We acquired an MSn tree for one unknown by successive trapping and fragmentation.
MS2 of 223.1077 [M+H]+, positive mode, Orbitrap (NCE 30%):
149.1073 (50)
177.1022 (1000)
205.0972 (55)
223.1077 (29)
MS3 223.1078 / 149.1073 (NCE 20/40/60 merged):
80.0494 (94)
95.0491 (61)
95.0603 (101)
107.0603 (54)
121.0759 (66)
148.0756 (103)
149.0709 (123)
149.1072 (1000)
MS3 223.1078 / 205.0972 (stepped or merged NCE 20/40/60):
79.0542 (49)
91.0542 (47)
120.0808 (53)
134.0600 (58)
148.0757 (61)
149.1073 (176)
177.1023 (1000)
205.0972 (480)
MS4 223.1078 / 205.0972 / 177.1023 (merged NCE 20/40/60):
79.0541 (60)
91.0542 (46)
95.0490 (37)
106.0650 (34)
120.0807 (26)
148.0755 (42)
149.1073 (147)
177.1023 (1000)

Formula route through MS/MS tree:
C11H15N2O3+, minus C2H2O3 gives C9H13N2+
C11H15N2O3+, minus H2O gives C11H13N2O2+, minus CO gives C10H13N2O+
Question: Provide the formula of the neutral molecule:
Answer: C11H14N2O3
Question: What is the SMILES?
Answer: c12nn(CC(=O)O)c(=O)cc1CCCCC2
